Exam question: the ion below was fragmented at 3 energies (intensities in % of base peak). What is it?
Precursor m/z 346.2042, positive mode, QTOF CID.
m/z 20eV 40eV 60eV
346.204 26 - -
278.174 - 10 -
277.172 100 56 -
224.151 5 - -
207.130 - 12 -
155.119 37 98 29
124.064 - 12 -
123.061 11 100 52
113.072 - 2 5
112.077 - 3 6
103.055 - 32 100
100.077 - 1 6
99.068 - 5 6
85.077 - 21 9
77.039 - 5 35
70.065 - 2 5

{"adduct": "[M+H]+", "formula": "C18H24FN5O", "smiles": "CC(c1ccccc1F)N1CCN(C(=O)CCCn2cncn2)CC1"}
